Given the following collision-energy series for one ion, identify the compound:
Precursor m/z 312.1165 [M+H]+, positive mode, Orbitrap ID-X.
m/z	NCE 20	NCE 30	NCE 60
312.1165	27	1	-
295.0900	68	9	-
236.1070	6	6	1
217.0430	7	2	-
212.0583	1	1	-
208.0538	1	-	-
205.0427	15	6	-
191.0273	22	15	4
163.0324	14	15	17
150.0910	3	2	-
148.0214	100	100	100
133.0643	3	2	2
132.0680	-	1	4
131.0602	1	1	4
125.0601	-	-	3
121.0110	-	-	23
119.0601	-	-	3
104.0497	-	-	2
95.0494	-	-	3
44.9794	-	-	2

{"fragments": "295.0900 C17H15N2OS+, 205.0427 C10H9N2OS+, 191.0273 C9H7N2OS+, 163.0324 C8H7N2S+, 148.0214 C8H6NS+", "formula": "C17H17N3OS", "smiles": "c1cccc(C2CC(c3cccc(OC)c3)=NN2C(N)=S)c1"}
